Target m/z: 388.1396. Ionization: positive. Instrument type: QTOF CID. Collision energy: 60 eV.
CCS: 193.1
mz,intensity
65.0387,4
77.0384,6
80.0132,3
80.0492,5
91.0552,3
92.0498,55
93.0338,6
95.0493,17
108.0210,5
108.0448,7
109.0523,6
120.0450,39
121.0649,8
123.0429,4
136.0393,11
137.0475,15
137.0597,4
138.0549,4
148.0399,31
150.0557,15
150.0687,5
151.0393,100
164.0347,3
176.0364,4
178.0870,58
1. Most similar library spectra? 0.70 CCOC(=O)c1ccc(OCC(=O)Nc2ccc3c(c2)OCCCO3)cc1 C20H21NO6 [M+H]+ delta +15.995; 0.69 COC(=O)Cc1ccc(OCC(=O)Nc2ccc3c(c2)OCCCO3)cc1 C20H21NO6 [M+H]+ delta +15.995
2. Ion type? [M+H]+
3. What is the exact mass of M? 387.1318
4. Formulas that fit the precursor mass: C20H21NO7 (+1.3 ppm), C13H26NO10P (+7.5 ppm), C11H15F6N9 (-8.1 ppm), C19H14FN9 (-8.5 ppm); 110 CHNOPSFCl formulas within 10 ppm
5. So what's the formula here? C20H21NO7
6. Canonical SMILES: C1COc2ccc(NC(=O)COc3cc(OC)ccc3C(=O)OC)cc2OC1
